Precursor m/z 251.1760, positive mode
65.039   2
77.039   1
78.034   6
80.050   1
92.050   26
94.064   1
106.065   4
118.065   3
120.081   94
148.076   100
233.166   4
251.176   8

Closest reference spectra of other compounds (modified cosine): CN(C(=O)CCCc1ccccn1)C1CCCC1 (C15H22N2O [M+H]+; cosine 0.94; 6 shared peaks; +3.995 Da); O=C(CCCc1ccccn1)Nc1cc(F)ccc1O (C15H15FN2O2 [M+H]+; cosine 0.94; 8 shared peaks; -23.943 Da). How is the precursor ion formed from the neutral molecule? [M+H]+. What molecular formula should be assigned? C14H22N2O2. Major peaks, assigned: 233.166 C14H21N2O+; 148.076 C9H10NO+; 120.081 C8H10N+; 92.050 C6H6N+; 78.034 C5H4N+. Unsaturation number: 5. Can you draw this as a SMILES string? C(=O)(CCCc1ccccn1)NCC(O)C(C)C. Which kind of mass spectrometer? Bruker timsTOF Pro 2. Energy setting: stepped 20/40/60 eV. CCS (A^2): 161.9.
